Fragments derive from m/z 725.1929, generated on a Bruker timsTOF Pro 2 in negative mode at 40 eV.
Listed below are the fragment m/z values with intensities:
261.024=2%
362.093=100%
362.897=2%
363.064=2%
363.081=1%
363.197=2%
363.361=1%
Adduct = [2M-H]-
Neutral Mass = 363.1001
Precursor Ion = C30H33N10O8S2-
Fragments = 362.093 C15H16N5O4S-
Formula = C15H17N5O4S
Groups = sulfonamide, benzene ring, morpholine, imidazole, pyrazole
Smiles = Cn1cc(C2CN(S(=O)(=O)c3ccc4[nH]c(=O)[nH]c4c3)CCO2)cn1
